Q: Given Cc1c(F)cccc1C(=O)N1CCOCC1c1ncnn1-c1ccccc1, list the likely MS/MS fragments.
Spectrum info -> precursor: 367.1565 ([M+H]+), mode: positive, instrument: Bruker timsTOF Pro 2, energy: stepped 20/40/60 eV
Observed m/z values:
83.0304 / 6%
109.0459 / 46%
137.0404 / 100%
146.0721 / 5%
367.1569 / 32%
